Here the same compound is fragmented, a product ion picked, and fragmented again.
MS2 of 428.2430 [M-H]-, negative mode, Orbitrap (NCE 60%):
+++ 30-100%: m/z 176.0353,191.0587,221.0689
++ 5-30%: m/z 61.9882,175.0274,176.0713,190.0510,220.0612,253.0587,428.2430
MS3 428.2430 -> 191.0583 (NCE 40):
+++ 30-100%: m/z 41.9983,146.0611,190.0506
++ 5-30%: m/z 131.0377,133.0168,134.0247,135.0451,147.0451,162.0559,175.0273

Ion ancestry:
C25H34NO5- -(C15H25O2)-> C10H9NO3-
FORMULA: C25H35NO5
NAME: Stachybotramide
SMILES: c12c(cc(O)c3c1OC1(C3)C(C)CCC3C(C)(C)C(O)CCC31C)C(=O)N(CCO)C2
